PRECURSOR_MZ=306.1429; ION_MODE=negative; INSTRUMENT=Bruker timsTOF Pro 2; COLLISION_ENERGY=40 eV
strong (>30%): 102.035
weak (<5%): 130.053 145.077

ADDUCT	[M-H]-
FORMULA	C16H19F2N3O
FRAGMENTS	102.035 C7H4N-
SMILES	c1cc(CN(C)C(=O)NC2CCC(F)(F)CC2)ccc1C#N
NAME	3-[(4-cyanophenyl)methyl]-1-(4,4-difluorocyclohexyl)-3-methylurea
